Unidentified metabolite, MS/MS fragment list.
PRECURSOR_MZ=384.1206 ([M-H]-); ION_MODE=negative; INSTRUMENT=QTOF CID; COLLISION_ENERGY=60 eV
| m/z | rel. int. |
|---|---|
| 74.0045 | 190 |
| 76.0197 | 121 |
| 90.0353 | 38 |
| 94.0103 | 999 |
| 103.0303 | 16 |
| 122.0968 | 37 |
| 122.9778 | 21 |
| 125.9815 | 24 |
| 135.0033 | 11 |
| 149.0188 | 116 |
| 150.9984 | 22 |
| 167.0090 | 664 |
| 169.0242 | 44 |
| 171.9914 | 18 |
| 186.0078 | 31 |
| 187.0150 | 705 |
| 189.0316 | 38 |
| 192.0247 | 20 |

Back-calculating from [M-H]-, 384.1206 + 1.0073 yields a neutral mass of 385.1279 Da.
Tolerance 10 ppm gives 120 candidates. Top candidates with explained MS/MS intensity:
C12H19N9O4S -0.5 ppm, 100%
C18H25FNO3PS +0.5 ppm, 100%
C10H21FN7O6P +1.0 ppm, 100%
C17H21F2N3O3S +1.8 ppm, 100%
Fragment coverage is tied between C17H21F2N3O3S and C12H19N9O4S; the assignment is C17H21F2N3O3S (+1.8 ppm, RDBE 8).
Peak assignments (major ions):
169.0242 C7H6FN2S-, loss of C10H14FNO3
167.0090 C7H4FN2S-, loss of C10H16FNO3
122.0968 C8H12N-, loss of C9H8F2N2O3S
90.0353 C6H4N-, loss of C11H16F2N2O3S
76.0197 C5H2N-, loss of C12H18F2N2O3S
Formula C17H21F2N3O3S - structure Cn1nc(C(F)F)c2cc(C(=O)NC(CC3CCCCC3)C(=O)O)sc21.
